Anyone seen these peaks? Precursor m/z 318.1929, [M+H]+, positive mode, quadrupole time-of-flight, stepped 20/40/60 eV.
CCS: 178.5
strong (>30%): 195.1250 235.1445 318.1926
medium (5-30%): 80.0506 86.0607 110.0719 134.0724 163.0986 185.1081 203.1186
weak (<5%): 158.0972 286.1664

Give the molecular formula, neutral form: C16H23N5O2
Structure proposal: COC1CC(c2nc(C)n[nH]2)N(Cc2noc3c2CCCC3)C1
